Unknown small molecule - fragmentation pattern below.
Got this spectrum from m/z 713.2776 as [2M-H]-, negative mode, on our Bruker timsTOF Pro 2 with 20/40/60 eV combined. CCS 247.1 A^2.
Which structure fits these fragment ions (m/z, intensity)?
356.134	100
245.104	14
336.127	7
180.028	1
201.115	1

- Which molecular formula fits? C15H18F3N5O2
- SMILES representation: C1C(C(=O)Nc2cncnc2N2CCCC2)CC(=O)N1CC(F)(F)F
